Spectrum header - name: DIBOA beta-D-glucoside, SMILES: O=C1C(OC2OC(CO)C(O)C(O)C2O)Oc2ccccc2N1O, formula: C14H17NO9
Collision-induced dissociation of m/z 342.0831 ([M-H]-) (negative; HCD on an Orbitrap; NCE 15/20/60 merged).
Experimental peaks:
134.025:100[C7H4NO2-] 162.020:27[C8H4NO3-] 59.014:10[C2H3O2-] 342.082:6[C14H16NO9-] 180.030:6[C8H6NO4-] 41.998:4[CNO-] 72.993:4[C2HO3-] 108.045:4[C6H6NO-] 118.030:3[C7H4NO-] 71.014:2[C3H3O2-]
